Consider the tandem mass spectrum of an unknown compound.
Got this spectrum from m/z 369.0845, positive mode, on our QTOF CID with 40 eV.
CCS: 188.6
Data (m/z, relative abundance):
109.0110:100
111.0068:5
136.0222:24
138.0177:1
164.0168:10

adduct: [M+H]+
neutral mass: 368.0766
fragments: 164.0168 C8H6NOS+; 136.0222 C7H6NS+
formula: C18H16N4OS2
rdbe: 13
groups: thioether, benzene ring, thiophene
smiles: Cc1cccc(-c2nnc(SCc3coc(-c4cccs4)n3)n2C)c1
